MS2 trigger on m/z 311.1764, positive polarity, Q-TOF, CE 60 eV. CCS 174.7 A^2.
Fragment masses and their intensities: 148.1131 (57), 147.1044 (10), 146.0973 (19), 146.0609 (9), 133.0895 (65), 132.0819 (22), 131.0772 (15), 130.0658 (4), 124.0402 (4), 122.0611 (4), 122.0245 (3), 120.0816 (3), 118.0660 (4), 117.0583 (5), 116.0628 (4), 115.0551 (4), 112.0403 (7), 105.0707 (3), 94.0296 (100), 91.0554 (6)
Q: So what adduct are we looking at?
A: [M+H]+
Q: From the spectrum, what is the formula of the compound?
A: C19H22N2O2
Q: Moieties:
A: amide; benzene ring; pyridine
Q: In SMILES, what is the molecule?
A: Cc1cc2c(cc1C)N(C(=O)c1ncccc1OC(C)C)CC2
Q: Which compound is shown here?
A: 5,6-dimethyl-1-[3-(propan-2-yloxy)pyridine-2-carbonyl]-2,3-dihydro-1H-indole
